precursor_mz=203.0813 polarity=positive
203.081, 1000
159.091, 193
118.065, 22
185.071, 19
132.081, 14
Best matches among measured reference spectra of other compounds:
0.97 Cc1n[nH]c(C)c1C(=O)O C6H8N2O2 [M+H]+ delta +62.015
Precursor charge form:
[M+H]+
Possible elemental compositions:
C11H10N2O2 (-1.0 ppm), C8H14ClF3 (+2.0 ppm), C6H11ClN6 (+3.2 ppm)
Based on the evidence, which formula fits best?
C11H10N2O2
Fragment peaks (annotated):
159.091 C10H11N2+
From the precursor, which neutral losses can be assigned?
CO2 (carbon dioxide) to 159.091
SMILES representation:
Cn1nc(-c2ccccc2)cc1C(=O)O
Common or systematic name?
1-methyl-3-phenyl-1H-pyrazole-5-carboxylic acid
MS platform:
Orbitrap ID-X
Which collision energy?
20% (normalized)
